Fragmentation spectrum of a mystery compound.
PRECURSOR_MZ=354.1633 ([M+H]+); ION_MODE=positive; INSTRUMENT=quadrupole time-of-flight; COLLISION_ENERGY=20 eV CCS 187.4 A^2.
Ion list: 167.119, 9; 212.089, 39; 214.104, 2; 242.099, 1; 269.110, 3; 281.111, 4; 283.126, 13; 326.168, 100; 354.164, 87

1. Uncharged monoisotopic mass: 353.1551
2. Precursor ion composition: C17H22F2N3O3+
3. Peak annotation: 326.168 C16H22F2N3O2+; 283.126 C14H17F2N2O2+; 281.111 C14H15F2N2O2+; 212.089 C11H12F2NO+
4. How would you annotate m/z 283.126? C14H17F2N2O2+
5. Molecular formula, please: C17H21F2N3O3
6. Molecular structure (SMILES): CN1CCN(C2CCCN(c3ccc(OC(F)F)cc3)C2=O)CC1=O
